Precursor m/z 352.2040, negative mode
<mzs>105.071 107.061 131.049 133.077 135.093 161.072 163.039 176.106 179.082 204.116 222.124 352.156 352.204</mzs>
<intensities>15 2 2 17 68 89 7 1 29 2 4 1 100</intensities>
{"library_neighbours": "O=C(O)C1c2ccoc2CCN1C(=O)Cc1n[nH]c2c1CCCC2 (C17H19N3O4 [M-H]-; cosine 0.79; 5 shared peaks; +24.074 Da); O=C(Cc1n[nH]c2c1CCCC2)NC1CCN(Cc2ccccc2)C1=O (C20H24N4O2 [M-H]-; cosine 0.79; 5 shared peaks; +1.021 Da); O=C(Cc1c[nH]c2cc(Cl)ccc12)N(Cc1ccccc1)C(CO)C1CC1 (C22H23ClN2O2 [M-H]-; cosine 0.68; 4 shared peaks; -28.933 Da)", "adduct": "[M-H]-", "candidate_formulas": "C16H30F3N3S (+0.1 ppm), C21H27N3O2 (+2.7 ppm), C16H28ClN7 (+5.1 ppm), C18H31N3O2S (-6.9 ppm), C14H24FN9O (+7.1 ppm); 30 CHNOPSFCl formulas within 10 ppm", "formula": "C21H27N3O2", "fragments": "179.082 C9H11N2O2-; 161.072 C9H9N2O-; 135.093 C8H11N2-", "smiles": "O=C(Cc1n[nH]c2c1CCCC2)N1CCOC(CCc2ccccc2)C1", "instrument": "Bruker timsTOF Pro 2", "collision_energy": "stepped 20/40/60 eV", "ccs": "186.6"}
